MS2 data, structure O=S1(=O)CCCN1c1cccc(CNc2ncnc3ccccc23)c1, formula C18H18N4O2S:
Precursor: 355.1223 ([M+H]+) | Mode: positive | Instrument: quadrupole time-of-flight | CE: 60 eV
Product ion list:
65.0388 (0.04); 77.0390 (0.03); 91.0546 (1.00); 117.0572 (0.06); 117.0695 (0.02); 118.0655 (0.89); 128.0624 (0.05); 129.0703 (0.03); 130.0654 (0.06); 131.0729 (0.06); 144.0809 (0.03); 210.0588 (0.07)
